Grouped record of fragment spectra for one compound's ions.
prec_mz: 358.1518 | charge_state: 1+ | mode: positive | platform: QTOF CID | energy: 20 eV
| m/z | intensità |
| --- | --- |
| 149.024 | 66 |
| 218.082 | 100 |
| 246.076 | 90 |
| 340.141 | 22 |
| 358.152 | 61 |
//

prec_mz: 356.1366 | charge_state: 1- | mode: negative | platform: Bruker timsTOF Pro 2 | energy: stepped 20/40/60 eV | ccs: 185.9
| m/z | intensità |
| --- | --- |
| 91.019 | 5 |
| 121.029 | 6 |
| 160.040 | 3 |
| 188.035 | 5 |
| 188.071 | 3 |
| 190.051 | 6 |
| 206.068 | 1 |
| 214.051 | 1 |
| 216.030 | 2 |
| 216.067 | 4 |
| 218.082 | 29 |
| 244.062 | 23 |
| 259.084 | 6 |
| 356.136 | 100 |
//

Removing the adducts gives 357.1445 from 358.1518 as [M+H]+, 357.1439 from 356.1366 as [M-H]-.
Formula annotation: C17H19N5O4. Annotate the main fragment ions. from the [M+H]+ precursor, 340.141 C17H18N5O3+; 246.076 C13H12NO4+; 218.082 C12H12NO3+; 149.024 C8H5O3+. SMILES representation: Cn1cnnc1CNC(=O)C1CCCN1C(=O)c1ccc2c(c1)OCO2.
